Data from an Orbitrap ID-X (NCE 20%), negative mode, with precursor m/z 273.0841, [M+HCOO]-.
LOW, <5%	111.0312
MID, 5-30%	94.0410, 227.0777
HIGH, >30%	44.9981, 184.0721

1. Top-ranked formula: C8H12N4O4
2. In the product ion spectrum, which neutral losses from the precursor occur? CH2O2 (formic acid from the adduct) to 227.0777
3. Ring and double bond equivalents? 5
4. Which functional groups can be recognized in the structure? alcohol
5. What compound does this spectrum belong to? Decitabine
6. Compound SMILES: Nc1ncn(C2CC(O)C(CO)O2)c(=O)n1
